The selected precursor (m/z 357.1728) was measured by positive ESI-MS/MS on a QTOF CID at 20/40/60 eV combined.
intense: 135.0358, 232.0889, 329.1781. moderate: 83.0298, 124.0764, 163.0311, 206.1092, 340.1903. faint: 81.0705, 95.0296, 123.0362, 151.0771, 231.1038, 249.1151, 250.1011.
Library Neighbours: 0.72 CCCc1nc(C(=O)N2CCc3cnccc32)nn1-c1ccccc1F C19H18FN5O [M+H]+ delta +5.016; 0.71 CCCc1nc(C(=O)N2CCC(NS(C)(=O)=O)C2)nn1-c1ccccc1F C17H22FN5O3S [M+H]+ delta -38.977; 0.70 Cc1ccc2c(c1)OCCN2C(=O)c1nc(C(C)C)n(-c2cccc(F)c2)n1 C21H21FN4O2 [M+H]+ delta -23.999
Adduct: [M+H-NH3]+
Formula: C19H24FN5O2
Fragments: 329.1781 C18H22FN4O+; 249.1151 C12H14FN4O+; 232.0889 C12H11FN3O+; 206.1092 C11H13FN3+; 95.0296 C6H4F+
Smiles: CCCc1nc(C(=O)NC2(C(N)=O)CCCCC2)nn1-c1ccccc1F
